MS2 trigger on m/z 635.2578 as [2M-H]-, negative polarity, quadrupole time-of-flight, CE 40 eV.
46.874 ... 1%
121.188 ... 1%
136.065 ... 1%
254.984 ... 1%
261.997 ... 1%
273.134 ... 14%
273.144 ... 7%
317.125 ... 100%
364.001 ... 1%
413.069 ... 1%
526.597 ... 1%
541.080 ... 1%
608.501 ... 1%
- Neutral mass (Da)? 318.1328
- Formula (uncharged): C15H18N4O4
- Rings/DBs: 9
